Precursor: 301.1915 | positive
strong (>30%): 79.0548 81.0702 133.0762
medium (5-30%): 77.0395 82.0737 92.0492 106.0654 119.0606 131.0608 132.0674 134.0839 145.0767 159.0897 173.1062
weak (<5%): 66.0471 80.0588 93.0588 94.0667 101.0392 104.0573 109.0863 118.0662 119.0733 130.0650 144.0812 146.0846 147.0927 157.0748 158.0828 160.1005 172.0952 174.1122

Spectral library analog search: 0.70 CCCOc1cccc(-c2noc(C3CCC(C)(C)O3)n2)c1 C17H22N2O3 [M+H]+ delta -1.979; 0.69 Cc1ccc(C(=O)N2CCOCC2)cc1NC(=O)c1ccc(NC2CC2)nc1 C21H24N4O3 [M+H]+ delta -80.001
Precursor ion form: [M+H]+
What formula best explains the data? C18H24N2O2
Assign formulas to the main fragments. 133.0762 C8H9N2+, 81.0702 C6H9+, 79.0548 C6H7+
Structure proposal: O=C(C1CCC(O)CC1)N1CCN(C2CC2)c2ccccc21
Identify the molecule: 4-(4-cyclopropyl-1,2,3,4-tetrahydroquinoxaline-1-carbonyl)cyclohexan-1-ol
MS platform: Bruker timsTOF Pro 2
Collision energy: 60 eV
CCS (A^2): 174.2
